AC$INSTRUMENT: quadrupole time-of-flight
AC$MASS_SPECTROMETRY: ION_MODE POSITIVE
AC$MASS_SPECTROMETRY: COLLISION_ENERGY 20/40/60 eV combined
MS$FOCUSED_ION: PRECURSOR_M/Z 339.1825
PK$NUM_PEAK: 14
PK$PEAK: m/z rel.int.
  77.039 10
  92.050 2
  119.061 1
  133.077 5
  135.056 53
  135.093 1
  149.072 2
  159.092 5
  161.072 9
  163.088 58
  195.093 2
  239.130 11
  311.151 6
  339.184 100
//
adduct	[M+H]+
formula	C19H22N4O2
smiles	CCn1nc(C2CC2)cc1C(=O)N1CCC(=O)N(C)c2ccccc21
